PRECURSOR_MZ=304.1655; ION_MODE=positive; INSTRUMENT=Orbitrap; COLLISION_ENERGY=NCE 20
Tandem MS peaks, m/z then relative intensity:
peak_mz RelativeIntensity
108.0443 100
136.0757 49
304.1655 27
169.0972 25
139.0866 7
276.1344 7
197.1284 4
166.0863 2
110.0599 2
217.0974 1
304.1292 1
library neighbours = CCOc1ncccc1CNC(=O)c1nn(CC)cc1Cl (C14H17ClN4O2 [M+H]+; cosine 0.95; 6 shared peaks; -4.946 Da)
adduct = [M+H]+
neutral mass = 303.1583
formula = C16H21N3O3
groups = amide; pyridine
name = 2-(3,5-DIMETHYL-1,2-OXAZOL-4-YL)-N-[(2-ETHOXYPYRIDIN-3-YL)METHYL]-N-METHYLACETAMIDE
smiles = N(C)(Cc1cccnc1OCC)C(=O)Cc1c(C)noc1C
